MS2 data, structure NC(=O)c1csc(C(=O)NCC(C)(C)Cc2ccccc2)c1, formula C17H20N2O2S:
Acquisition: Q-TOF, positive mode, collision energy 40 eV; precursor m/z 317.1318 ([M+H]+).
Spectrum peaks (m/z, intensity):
[171.0230,25];
[153.9963,100];
[135.9856,6];
[128.0172,23];
[126.0016,3];
[120.0087,2];
[110.9908,26];
[105.0709,23];
[91.0553,80];
[85.0117,16]
